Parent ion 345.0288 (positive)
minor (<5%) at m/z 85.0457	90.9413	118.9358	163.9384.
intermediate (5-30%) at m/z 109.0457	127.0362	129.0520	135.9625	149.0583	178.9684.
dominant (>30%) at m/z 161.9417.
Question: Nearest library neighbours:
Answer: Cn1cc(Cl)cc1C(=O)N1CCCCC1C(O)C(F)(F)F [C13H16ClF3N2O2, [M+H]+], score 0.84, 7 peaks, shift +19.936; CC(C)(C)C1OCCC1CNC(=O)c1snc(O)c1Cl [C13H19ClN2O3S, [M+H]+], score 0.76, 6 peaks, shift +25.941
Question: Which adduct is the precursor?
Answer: [M+H]+
Question: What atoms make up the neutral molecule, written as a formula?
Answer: C11H12ClF3N2O3S
Question: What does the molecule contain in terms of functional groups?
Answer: amide, trifluoromethyl, aryl chloride
Question: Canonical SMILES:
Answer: O=C(NC(CC1CCCO1)C(F)(F)F)c1snc(O)c1Cl
Question: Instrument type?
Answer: Bruker timsTOF Pro 2
Question: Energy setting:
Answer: 40 eV
Question: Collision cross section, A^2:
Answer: 166.3
